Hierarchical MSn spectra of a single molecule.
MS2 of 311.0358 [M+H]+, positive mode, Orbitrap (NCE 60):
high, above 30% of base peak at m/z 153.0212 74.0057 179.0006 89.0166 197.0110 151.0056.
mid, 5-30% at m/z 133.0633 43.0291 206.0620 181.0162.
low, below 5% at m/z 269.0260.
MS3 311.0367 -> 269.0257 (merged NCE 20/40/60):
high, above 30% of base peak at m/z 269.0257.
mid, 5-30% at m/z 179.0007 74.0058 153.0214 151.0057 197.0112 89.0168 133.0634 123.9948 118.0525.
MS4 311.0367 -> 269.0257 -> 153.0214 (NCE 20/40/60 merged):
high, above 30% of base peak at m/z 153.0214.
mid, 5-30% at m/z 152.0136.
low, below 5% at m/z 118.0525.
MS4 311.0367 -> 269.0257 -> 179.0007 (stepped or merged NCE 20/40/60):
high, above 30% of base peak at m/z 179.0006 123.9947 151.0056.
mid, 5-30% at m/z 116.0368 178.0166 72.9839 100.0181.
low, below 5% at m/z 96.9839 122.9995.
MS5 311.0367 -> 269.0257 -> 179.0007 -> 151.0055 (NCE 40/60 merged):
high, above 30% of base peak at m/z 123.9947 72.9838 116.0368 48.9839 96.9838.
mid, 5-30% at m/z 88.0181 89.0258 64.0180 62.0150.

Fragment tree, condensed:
C12H12ClN4O2S+ -(C2H2O)-> C10H10ClN4OS+
Q: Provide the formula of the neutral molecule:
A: C12H11ClN4O2S
Q: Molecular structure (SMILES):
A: CSc1nc(=O)c(-c2cc(Cl)ccc2NC(C)=O)n[nH]1
